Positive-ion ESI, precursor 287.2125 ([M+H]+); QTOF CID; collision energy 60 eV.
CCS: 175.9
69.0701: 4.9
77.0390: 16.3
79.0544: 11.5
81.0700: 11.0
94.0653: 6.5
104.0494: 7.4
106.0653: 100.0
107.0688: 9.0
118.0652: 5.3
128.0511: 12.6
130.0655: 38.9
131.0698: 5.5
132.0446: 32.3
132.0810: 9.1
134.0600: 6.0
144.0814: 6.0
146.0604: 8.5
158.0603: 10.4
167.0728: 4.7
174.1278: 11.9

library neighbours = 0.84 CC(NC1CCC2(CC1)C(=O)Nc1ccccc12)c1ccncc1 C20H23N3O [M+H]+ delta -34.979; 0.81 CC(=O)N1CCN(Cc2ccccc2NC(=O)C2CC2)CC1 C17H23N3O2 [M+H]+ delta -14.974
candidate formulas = C15H27FN2O2 (-1.5 ppm), C18H26N2O (+2.5 ppm), C8H24F2N8O (+3.9 ppm), C17H31ClO (-3.9 ppm), C13H26F4N2 (+7.0 ppm); 8 CHNOPSFCl formulas within 10 ppm
formula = C18H26N2O
precursor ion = C18H27N2O+
smiles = CC(C)(N)CCC(=O)N1CC2(CCCC2)c2ccccc21
